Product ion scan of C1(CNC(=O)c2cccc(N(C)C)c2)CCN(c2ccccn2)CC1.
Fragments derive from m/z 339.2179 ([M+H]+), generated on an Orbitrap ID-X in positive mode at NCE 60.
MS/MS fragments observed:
42.0337 93 C2H4N+
79.0539 87 C6H7+
91.0539 34 C7H7+
93.0695 35
105.0570 43 C7H7N+
107.0600 40 C6H7N2+
120.0804 999 C8H10N+
138.0910 281
148.0754 777 C9H10NO+
175.1229 85 C11H15N2+
